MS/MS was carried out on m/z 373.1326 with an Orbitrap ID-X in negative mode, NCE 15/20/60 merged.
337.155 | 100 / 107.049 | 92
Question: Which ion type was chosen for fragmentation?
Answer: [M+Cl]-
Question: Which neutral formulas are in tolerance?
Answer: C20H22N2O3 (+0.5 ppm), C12H23F5N2O3 (+0.9 ppm), C18H27O4P (-4.4 ppm), C10H23FN8O2S (-4.9 ppm); 23 CHNOPSFCl formulas within 5 ppm
Question: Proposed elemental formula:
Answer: C20H22N2O3
Question: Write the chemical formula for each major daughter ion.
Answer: 337.155 C20H21N2O3-
Question: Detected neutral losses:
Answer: ClH (hydrogen chloride) to 337.155
Question: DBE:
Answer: 11
Question: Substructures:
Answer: amide; benzene ring
Question: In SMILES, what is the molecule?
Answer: Cc1ccc(NC(=O)COc2ccccc2C)cc1NC(=O)C1CC1
